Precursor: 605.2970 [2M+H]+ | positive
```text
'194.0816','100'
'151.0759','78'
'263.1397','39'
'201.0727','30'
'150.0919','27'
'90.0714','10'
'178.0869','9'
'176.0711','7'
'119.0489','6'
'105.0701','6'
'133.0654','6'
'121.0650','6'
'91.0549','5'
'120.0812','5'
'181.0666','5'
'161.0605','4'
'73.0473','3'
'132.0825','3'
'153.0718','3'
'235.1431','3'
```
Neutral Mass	302.1442
Formula	C14H20F2N2O3
Smiles	c1cc(OC)c(OC(F)F)cc1CCNC(=O)NCCC
Instrument	Bruker timsTOF Pro 2
Collision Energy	60 eV
Ccs	232.2
